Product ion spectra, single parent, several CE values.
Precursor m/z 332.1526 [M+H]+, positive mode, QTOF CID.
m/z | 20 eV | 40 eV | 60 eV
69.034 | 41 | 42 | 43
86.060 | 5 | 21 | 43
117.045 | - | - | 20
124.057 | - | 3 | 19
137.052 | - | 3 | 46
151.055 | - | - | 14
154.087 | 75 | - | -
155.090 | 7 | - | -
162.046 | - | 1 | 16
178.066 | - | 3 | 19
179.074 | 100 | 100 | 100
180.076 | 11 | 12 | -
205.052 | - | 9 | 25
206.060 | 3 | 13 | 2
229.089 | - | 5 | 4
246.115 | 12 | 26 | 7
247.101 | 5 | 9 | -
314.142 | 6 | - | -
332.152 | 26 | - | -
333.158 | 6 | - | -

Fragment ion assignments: 246.115 C12H13FN5+, 205.052 C9H6FN4O+, 179.074 C8H8FN4+, 162.046 C8H5FN3+, 154.087 C8H12NO2+, 86.060 C4H8NO+, 69.034 C4H5O+. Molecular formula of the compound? C16H18FN5O2. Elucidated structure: O=C(CCCNC(=O)C1CC1)Nc1nc(-c2ccccc2F)n[nH]1. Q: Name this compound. 4-(cyclopropylformamido)-N-[3-(2-fluorophenyl)-1H-1,2,4-triazol-5-yl]butanamide.
